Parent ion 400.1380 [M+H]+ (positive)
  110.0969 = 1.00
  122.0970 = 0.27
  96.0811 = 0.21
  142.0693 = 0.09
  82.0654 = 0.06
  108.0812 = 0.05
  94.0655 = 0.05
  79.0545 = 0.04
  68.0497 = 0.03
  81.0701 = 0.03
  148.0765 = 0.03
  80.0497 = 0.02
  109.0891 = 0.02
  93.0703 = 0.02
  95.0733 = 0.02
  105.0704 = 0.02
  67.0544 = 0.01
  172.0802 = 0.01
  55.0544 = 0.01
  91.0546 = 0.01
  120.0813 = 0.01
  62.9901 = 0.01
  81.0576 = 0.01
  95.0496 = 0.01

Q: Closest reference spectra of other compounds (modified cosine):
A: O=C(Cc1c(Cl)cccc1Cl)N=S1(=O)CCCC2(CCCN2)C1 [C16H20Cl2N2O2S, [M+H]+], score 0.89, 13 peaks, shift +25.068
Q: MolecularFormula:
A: C17H25N3O4S2
Q: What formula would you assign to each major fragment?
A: 142.0693 C7H12NS+; 122.0970 C8H12N+; 110.0969 C7H12N+; 96.0811 C6H10N+; 82.0654 C5H8N+
Q: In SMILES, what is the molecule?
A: CCNS(=O)(=O)c1ccc(C(=O)N=S2(=O)CCCC3(CCCN3)C2)cc1
Q: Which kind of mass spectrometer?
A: Orbitrap ID-X
Q: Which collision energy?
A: NCE 60
